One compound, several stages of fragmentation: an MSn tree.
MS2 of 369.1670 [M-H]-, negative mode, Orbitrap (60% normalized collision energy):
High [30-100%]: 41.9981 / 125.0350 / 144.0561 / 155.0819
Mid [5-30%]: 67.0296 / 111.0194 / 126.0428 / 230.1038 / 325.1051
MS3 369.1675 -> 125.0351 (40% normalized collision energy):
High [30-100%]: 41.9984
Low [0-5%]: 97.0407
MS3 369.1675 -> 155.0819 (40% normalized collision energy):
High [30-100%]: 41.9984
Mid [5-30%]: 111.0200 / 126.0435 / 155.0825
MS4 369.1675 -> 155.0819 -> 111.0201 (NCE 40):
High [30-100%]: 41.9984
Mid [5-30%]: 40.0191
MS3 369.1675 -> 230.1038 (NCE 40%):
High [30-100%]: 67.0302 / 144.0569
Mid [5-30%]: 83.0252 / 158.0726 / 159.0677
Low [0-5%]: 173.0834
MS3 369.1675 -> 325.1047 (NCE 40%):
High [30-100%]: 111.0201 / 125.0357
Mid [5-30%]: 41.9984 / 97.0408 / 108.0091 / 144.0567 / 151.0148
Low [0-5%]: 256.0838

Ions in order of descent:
C18H21N6O3- -(C13H16N4O)-> C5H5N2O2-
C18H21N6O3- -(C11H10N4O)-> C7H11N2O2- -(C3H8)-> C4H3N2O2-
C18H21N6O3- -(C7H9NO2)-> C11H12N5O-
C18H21N6O3- -(C3H8)-> C15H13N6O3-
FORMULA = C18H22N6O3
SMILES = CCC1(CC)NC(=O)N(CC(=O)NCc2ccnc(-n3ccnc3)c2)C1=O
